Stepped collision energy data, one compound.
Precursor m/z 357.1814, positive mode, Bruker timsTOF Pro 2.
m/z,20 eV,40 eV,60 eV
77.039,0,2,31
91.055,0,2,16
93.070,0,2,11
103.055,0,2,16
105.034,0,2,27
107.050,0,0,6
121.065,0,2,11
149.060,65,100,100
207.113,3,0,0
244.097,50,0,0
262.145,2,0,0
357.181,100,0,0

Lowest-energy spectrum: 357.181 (C20H25N2O4+) on top. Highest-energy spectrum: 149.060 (C9H9O2+) on top.
Question: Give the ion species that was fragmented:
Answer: [M+H]+
Question: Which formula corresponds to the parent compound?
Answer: C20H24N2O4
Question: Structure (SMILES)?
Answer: COC1CC(COc2cccnc2)N(Cc2cccc3c2OCCO3)C1
